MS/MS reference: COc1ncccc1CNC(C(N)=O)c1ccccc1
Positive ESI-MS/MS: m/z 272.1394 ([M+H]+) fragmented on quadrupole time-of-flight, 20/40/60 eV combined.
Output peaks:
{"data": {"92.050": [71, "C6H6N+"], "94.066": [13, "C6H8N+"], "110.060": [2, "C6H8NO+"], "122.061": [100, "C7H8NO+"], "227.119": [7, "C14H15N2O+"], "272.141": [5, "C15H18N3O2+"]}}
Ion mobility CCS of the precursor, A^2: 160.3
